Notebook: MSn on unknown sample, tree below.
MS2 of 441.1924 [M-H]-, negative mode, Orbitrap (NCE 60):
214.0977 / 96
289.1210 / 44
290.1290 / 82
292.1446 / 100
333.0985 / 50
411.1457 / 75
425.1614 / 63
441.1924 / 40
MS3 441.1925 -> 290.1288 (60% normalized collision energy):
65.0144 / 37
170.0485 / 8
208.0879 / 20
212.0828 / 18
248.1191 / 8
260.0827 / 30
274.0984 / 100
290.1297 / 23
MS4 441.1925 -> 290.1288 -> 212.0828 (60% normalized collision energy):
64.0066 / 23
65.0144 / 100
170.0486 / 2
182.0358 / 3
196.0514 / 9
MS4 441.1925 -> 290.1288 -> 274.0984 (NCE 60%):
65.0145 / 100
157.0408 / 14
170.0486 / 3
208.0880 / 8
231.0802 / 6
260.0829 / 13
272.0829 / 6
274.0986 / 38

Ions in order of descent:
C26H25N4O3- -(C8H9NO2)-> C18H16N3O- -(C6H6)-> C12H10N3O-
C26H25N4O3- -(C8H9NO2)-> C18H16N3O- -(CH4)-> C17H12N3O-
{"formula": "C26H26N4O3", "smiles": "COc1cccc(NC(=O)c2cnn3c2NC2=C(C(=O)CC(C)(C)C2)C3c2ccccc2)c1"}
